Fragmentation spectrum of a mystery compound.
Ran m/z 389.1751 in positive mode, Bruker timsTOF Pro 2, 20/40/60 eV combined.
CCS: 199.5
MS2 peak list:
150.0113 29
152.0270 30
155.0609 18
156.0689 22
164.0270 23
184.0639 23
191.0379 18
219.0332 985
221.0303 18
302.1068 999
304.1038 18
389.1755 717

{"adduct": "[M+H]+", "neutral_mass": "388.1666", "precursor_ion": "C20H26ClN4O2+", "fragments": "302.1068 C16H17ClN3O+, 219.0332 C11H8ClN2O+", "neutral_losses": "C4H9NO (morpholine) to 302.1068", "formula": "C20H25ClN4O2", "rdbe": "10", "groups": "amide, tertiary amine, benzene ring, morpholine, pyrrolidine, pyrazole, aryl chloride", "smiles": "Cc1c(C(=O)N2CCCC2CN2CCOCC2)cnn1-c1cccc(Cl)c1"}
